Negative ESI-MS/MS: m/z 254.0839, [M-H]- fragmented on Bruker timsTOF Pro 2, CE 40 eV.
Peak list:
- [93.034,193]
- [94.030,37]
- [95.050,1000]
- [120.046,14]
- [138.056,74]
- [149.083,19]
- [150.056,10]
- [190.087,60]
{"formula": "C12H14FNO4", "rdbe": "6", "groups": "carboxylic acid, amide, pyrrolidine, furan", "smiles": "Cc1cc(C)c(C(=O)N2CCC(F)(C(=O)O)C2)o1"}
